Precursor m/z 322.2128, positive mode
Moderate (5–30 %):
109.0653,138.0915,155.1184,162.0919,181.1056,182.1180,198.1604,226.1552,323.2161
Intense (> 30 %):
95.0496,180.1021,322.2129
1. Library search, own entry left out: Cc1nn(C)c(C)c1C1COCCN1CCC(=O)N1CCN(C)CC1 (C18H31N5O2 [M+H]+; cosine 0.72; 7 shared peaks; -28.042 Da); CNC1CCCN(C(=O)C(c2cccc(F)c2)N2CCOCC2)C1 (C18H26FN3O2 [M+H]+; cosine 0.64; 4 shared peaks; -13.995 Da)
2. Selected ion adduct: [M+H]+
3. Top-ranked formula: C17H27N3O3
4. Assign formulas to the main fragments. 182.1180 C10H16NO2+; 180.1021 C10H14NO2+; 155.1184 C8H15N2O+; 109.0653 C7H9O+; 95.0496 C6H7O+
5. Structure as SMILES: Cc1ccc(C2CN(CCC(=O)N3CCN(C)CC3)CCO2)o1
6. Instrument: Bruker timsTOF Pro 2
7. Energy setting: 20/40/60 eV combined
8. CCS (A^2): 185.4
